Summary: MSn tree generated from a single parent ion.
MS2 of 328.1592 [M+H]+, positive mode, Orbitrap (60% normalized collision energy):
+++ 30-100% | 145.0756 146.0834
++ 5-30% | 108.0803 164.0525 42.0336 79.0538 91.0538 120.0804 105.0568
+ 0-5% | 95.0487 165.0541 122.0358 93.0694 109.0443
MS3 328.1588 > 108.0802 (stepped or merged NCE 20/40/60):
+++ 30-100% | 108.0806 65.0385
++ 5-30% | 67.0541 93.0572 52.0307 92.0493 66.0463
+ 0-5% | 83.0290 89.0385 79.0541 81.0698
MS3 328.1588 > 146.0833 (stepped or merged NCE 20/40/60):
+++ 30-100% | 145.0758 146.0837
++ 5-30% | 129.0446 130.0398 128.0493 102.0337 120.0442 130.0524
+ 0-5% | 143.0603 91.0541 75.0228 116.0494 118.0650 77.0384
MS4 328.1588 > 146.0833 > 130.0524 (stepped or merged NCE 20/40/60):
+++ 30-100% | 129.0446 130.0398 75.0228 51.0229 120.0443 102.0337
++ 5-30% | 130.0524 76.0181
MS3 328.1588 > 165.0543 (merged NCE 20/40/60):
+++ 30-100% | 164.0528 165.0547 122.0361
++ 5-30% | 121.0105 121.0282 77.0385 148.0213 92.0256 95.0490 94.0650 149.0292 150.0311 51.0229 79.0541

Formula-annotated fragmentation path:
C17H22N5S+ -(C10H12N4S)-> C7H10N+
What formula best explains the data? C17H21N5S. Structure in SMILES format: CN(C)c1cccc(-c2nn3c(C4CCCCC4)nnc3s2)c1.
